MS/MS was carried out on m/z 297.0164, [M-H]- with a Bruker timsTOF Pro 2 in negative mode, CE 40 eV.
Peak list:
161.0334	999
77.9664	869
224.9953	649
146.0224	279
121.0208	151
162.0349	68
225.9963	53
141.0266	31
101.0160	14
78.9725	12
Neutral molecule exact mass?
298.0235
What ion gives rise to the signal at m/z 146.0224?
C6H3F3N-
Provide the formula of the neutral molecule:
C9H9F3N2O4S
Unsaturation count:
5
Assigned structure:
O=C(O)CCNS(=O)(=O)c1cccnc1C(F)(F)F
